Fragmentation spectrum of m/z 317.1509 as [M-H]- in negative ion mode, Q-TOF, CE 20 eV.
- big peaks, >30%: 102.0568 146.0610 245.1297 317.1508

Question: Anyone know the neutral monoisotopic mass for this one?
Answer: 318.1580
Question: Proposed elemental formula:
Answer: C17H22N2O4
Question: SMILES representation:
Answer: CN(CCC(=O)O)C(=O)CCCN1C(=O)CCc2ccccc21
